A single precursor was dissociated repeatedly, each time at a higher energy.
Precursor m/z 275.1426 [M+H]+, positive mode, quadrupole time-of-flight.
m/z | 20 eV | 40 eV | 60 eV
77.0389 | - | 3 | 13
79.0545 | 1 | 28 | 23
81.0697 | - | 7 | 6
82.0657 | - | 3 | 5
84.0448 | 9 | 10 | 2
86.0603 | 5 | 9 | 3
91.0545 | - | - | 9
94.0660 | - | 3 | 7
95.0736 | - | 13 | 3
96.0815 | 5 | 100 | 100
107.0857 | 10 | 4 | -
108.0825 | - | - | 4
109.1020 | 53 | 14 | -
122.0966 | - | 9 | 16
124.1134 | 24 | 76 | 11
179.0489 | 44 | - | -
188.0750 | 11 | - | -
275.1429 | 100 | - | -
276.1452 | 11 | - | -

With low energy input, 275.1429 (C12H23N2O3S+) is the prominent product ion; with high energy input, 96.0815 (C6H10N+) is.
1. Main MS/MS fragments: 188.0750 C8H14NO2S+, 179.0489 C5H11N2O3S+, 124.1134 C8H14N+, 122.0966 C8H12N+, 109.1020 C8H13+, 96.0815 C6H10N+, 95.0736 C6H9N+, 84.0448 C4H6NO+
2. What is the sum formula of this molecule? C12H22N2O3S
3. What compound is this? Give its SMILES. O=S(=O)(N1CCOCC1)N1CCCC2CCCC21
